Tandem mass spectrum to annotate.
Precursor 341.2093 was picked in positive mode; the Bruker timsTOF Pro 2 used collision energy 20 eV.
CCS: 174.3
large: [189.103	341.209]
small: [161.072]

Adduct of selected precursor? [M+H]+. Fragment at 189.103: C11H13N2O+. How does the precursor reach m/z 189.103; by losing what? C7H12N4. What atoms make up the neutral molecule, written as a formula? C18H24N6O. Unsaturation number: 10. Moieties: amide; pyridine; piperidine. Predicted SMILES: n1(C2CCCN(C(=O)c3cccnc3N3CCCCC3)C2)ccnn1. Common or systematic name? 2-(piperidin-1-yl)-3-[3-(1H-1,2,3-triazol-1-yl)piperidine-1-carbonyl]pyridine.
